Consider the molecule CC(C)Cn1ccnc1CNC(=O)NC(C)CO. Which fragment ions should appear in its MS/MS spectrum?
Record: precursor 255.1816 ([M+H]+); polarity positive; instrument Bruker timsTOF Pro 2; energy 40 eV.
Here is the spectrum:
81.0448 61 C4H5N2+
83.0604 11 C4H7N2+
95.0611 12 C5H7N2+
96.0809 11
109.0770 3 C6H9N2+
110.0973 8
122.0845 2 C7H10N2+
124.0509 13 C5H6N3O+
137.1082 100 C8H13N2+
180.1139 8 C9H14N3O+
